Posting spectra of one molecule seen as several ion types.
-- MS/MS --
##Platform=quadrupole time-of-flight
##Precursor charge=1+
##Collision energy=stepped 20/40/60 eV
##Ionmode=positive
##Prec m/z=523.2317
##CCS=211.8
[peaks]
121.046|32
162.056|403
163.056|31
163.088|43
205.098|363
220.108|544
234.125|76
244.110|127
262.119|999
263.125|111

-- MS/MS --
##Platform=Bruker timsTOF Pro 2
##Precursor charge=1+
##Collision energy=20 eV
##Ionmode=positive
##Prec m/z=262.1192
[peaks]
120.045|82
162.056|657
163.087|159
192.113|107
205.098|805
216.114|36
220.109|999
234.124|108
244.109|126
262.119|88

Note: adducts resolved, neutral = 261.1122 from 523.2317 as [2M+H]+; 261.1119 from 262.1192 as [M+H]+.
Which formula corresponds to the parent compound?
C13H15N3O3
Q: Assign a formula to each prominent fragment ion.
from the [2M+H]+ precursor, 262.119 C13H16N3O3+, 244.110 C13H14N3O2+, 220.108 C11H14N3O2+, 205.098 C11H13N2O2+, 162.056 C9H8NO2+
Structure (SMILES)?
CC(=O)Nc1cccc(C(=O)N2CCNC(=O)C2)c1
